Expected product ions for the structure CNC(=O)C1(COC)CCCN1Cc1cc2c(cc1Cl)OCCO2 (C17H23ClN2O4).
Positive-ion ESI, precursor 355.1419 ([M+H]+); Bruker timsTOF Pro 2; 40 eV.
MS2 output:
mz_array: [183.022,157.006,155.027]
intensity_array: [100,6,4]
